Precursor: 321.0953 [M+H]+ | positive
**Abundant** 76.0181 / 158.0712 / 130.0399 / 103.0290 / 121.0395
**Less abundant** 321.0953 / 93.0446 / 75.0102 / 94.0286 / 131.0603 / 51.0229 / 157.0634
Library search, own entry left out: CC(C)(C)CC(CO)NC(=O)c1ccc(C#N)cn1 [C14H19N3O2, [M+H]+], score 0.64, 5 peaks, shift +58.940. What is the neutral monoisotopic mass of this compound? 320.0885. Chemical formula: C15H11F3N4O. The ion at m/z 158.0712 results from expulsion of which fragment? C6H4F3NO. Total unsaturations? 11. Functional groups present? nitrile; pyridine; trifluoromethyl. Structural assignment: N#Cc1ncccc1N1CC(Oc2ccnc(C(F)(F)F)c2)C1. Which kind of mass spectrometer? Orbitrap ID-X, MSn scans merged into one pseudo-MS2. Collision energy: merged NCE 20/30/40/60.
